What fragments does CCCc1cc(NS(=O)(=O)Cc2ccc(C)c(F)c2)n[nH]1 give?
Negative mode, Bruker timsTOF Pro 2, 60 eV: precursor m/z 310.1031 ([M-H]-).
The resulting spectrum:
63.9617=0.43 [O2S-] | 94.0415=0.79 [C4H4N3-] | 123.0805=1.00
Collision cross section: 171.5
